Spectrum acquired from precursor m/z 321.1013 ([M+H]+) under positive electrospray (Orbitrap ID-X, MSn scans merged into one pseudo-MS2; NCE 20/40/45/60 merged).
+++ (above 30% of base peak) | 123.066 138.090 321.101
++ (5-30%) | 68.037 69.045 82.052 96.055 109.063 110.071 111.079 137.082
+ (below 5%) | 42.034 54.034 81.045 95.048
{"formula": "C14H16N4O3S", "fragments": "138.090 C6H10N4+, 137.082 C6H9N4+, 123.066 C5H7N4+, 110.071 C5H8N3+, 109.063 C5H7N3+, 96.055 C4H6N3+, 42.034 C2H4N+", "groups": "sulfonamide, benzene ring, pyrimidine", "smiles": "CN(C)c1ncc(NS(=O)(=O)c2ccc3c(c2)CCO3)cn1"}
